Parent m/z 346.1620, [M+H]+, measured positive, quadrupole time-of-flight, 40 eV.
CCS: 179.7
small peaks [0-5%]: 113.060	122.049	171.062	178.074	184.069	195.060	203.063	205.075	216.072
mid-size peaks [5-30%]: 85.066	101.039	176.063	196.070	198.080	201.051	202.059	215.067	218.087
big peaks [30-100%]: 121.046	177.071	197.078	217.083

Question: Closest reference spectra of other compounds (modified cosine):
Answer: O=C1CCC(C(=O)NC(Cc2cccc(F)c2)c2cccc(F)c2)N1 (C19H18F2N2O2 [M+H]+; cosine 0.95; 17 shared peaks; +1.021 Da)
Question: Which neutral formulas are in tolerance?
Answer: C12H23ClF3N5O (+1.2 ppm), C20H21F2NO2 (+2.0 ppm), C20H24FNOS (-4.5 ppm), C17H28ClNO2S (+5.2 ppm); 53 CHNOPSFCl formulas within 10 ppm
Question: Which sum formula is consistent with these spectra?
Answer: C20H21F2NO2
Question: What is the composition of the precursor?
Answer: C20H22F2NO2+
Question: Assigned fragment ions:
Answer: 217.083 C14H11F2+, 215.067 C14H9F2+, 177.071 C11H10FO+, 176.063 C11H9FO+, 85.066 C5H9O+
Question: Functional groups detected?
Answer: amide, benzene ring, aryl fluoride
Question: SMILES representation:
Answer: O=C(NC(Cc1cccc(F)c1)c1cccc(F)c1)C1CCOCC1
